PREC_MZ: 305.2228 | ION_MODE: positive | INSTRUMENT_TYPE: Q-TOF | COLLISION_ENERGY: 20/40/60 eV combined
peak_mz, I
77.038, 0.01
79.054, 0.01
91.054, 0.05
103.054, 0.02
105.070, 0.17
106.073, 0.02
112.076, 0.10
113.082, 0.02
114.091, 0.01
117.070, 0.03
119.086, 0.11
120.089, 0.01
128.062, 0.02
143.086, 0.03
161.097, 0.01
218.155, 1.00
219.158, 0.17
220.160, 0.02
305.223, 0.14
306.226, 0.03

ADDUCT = [M+H]+
NEUTRAL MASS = 304.2151
PRECURSOR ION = C18H29N2O2+
FRAGMENTS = 218.155 C14H20NO+; 119.086 C9H11+; 105.070 C8H9+
NEUTRAL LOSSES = C4H9NO (morpholine) to 218.155
DIAGNOSTIC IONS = 91.054 = benzyl/tropylium
FORMULA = C18H28N2O2
RDBE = 6
GROUPS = amide, tertiary amine, benzene ring, morpholine
SMILES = Cc1ccc(CCCC(=O)N(C)CCN2CCOCC2)cc1
NAME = N-methyl-4-(4-methylphenyl)-N-[2-(morpholin-4-yl)ethyl]butanamide
